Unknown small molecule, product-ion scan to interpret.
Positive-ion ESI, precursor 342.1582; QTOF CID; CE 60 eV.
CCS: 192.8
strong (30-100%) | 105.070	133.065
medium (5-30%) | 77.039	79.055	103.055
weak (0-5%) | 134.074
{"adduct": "[M+Na]+", "precursor_ion": "C20H21N3NaO+", "diagnostic_ions": "77.039 = phenyl", "formula": "C20H21N3O", "rdbe": "12", "groups": "amide, benzene ring, pyrazole", "smiles": "CCc1cccc(C)c1NC(=O)Cn1cc(-c2ccccc2)cn1"}
